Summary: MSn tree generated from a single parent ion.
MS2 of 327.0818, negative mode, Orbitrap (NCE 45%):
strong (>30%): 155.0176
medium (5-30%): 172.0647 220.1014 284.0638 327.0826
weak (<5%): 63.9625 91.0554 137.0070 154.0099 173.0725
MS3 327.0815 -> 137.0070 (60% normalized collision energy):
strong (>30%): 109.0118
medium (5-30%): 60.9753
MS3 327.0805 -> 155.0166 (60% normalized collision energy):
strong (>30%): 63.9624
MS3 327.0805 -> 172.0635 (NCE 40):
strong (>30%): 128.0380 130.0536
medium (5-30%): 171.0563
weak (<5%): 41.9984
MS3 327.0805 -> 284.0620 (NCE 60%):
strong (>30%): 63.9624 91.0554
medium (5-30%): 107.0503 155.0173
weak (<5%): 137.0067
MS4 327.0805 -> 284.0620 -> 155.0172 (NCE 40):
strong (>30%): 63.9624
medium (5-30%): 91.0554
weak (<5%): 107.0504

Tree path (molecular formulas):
C17H15N2O3S- -(C10H10N2O2)-> C7H5OS-
C17H15N2O3S- -(C10H8N2O)-> C7H7O2S-
C17H15N2O3S- -(C7H7O2S)-> C10H8N2O-
C17H15N2O3S- -(C2H3O)-> C15H12N2O2S- -(C8H5N2)-> C7H7O2S-
Which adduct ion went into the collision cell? [M-H]-
Chemical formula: C17H16N2O3S
Assigned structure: Cc1ncc(-c2ccc(NS(=O)(=O)c3ccccc3C)cc2)o1
